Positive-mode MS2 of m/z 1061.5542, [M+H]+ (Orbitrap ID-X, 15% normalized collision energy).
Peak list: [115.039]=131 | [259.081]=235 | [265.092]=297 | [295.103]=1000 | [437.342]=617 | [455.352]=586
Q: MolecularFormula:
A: C52H84O22
Q: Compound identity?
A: Ardisiacrispin A
Q: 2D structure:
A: CC1(C=O)CCC23COC4(CCC5C6(C)CCC(OC7OCC(OC8OC(CO)C(O)C(O)C8OC8OCC(O)C(O)C8O)C(O)C7OC7OC(CO)C(O)C(O)C7O)C(C)(C)C6CCC5(C)C4(C)CC2O)C3C1
